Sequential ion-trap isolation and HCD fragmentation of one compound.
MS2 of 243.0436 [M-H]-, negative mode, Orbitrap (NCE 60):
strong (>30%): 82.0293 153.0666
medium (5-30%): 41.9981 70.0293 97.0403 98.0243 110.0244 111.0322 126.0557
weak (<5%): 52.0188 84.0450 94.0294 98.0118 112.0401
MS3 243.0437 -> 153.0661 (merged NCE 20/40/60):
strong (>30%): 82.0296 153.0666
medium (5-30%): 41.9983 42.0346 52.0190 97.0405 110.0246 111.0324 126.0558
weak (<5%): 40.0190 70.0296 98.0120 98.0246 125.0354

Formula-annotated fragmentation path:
C9H11N2O4S- -(C2H2O2S)-> C7H9N2O2-
formula: C9H12N2O4S
name: Pidotimod
smiles: C(=O)(C1CCC(=O)N1)N1CSCC1C(=O)O
